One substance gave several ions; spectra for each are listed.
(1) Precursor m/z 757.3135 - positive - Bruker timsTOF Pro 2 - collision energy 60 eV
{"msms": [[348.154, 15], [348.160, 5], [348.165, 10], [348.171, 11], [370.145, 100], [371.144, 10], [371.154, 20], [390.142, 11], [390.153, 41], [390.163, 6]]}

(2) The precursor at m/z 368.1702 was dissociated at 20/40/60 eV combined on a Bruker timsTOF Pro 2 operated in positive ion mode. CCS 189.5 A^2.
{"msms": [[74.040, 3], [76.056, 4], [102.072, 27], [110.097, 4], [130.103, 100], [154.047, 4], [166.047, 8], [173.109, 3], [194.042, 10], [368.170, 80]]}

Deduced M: 367.1621 from 757.3135 as [2M+Na]+, 367.1629 from 368.1702 as [M+H]+.
Formula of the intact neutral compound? C17H20F3N5O. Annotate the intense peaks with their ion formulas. from the [2M+Na]+ precursor, 370.145 C17H19F2N5NaO+. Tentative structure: C(CF)N1CCCC(NC(=O)c2nnn(-c3ccc(F)c(F)c3)c2C)C1. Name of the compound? 1-(3,4-difluorophenyl)-N-[1-(2-fluoroethyl)piperidin-3-yl]-5-methyl-1H-1,2,3-triazole-4-carboxamide.
